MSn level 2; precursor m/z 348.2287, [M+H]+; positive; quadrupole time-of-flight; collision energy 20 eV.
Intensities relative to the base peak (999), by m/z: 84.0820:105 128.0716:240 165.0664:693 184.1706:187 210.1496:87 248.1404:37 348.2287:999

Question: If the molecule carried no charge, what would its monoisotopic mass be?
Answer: 347.2209
Question: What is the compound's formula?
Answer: C19H29N3O3
Question: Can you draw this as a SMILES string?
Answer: COc1ncc(C)cc1NC(=O)N1CCC(OCC2CCCC2)CC1
